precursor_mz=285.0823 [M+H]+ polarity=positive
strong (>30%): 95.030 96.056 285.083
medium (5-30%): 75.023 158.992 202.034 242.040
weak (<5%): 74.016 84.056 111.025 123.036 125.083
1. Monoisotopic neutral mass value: 284.0743
2. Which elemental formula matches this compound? C11H13FN4O2S
3. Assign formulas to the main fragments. 158.992 C6H4FO2S+, 96.056 C4H6N3+, 95.030 C6H4F+
4. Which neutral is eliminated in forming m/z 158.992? C5H10N4
5. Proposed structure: CN(Cc1ncnn1C)S(=O)(=O)c1ccccc1F
6. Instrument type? Bruker timsTOF Pro 2
7. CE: stepped 20/40/60 eV
8. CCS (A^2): 155.2
